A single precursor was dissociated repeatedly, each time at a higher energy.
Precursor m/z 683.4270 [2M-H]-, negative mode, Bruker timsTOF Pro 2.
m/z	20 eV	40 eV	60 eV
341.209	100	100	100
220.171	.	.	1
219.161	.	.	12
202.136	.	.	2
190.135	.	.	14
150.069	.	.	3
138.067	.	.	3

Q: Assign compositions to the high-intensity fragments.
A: 341.209 C18H25N6O-, 219.161 C12H19N4-, 190.135 C11H16N3-
Q: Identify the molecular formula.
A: C18H26N6O
Q: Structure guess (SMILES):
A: n1[nH]c(C2CN(C(=O)c3n[nH]c(C)c3C)CC2C2CC2)nc1C(C)C
